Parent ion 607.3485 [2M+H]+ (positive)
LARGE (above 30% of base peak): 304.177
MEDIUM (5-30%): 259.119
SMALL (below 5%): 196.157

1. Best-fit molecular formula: C15H21N5O2
2. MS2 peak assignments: 304.177 C15H22N5O2+; 259.119 C13H15N4O2+; 196.157 C9H18N5+
3. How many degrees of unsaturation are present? 8
4. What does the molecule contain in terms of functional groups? amide; tertiary amine; furan
5. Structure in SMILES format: Cc1nnc2n1CC(CN(C)C)N(C(=O)Cc1ccoc1)C2
6. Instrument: Bruker timsTOF Pro 2
7. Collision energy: 40 eV
8. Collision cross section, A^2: 276.8
